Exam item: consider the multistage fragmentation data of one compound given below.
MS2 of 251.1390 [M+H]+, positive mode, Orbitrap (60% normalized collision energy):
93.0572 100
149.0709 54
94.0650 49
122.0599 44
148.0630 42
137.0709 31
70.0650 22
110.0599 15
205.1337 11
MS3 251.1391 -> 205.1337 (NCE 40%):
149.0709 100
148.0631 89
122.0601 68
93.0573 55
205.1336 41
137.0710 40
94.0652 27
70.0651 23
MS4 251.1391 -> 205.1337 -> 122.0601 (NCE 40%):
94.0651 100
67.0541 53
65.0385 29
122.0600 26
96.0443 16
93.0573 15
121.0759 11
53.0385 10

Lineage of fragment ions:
C13H19N2O3+ -(CH2O2)-> C12H17N2O+ -(C5H9N)-> C7H8NO+
Chemical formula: C13H18N2O3
Top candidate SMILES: Cc1cncc(C(=O)NC(CC(C)C)C(=O)O)c1
Compound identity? (2R)-4-methyl-2-[(5-methylpyridin-3-yl)formamido]pentanoic acid
